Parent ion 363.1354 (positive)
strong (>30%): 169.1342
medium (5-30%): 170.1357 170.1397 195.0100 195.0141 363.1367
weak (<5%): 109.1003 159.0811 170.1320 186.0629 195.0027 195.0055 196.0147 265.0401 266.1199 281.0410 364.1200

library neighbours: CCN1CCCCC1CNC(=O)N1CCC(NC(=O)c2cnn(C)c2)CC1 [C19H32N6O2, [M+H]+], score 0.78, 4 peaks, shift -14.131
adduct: [M+Na]+
formula: C16H24N2O4S
fragments: 195.0100 C9H7O3S+, 169.1342 C9H17N2O+
rdbe: 6
smiles: CC1CCCCN1C(=O)NCCOc1ccc(S(C)(=O)=O)cc1
instrument: Bruker timsTOF Pro 2
collision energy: 40 eV
ccs: 179.8
